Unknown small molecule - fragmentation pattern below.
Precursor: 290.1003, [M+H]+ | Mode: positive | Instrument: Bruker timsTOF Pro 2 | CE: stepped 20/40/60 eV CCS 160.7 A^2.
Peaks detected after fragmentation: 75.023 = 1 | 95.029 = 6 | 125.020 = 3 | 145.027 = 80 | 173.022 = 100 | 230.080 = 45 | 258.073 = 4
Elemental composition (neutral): C13H14F3NO3
Give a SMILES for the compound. COC(=O)C(C)(C)NC(=O)c1ccc(C(F)(F)F)cc1
